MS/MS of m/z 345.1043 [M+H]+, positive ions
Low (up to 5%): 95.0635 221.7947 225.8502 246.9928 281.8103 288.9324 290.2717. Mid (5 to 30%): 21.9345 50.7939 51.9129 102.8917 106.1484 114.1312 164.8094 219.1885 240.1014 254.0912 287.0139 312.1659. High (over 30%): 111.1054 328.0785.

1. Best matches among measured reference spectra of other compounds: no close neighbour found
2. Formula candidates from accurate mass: C15H21ClN2O3S (+2.6 ppm), C13H14F6N2O2 (+3.1 ppm), C16H19F2O4P (-5.5 ppm), C8H18ClFN8O2S (+7.0 ppm); 95 CHNOPSFCl formulas within 10 ppm
3. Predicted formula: C15H21ClN2O3S
4. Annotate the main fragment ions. 328.0785 C15H19ClNO3S+; 111.1054 C7H13N+
5. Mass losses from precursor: H3N (ammonia) to 328.0785
6. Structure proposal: Cc1ccc(Cl)cc1S(=O)(=O)N1CCCC(CC(N)=O)CC1
7. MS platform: Bruker timsTOF Pro 2
8. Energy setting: 20 eV
9. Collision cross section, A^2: 182.8
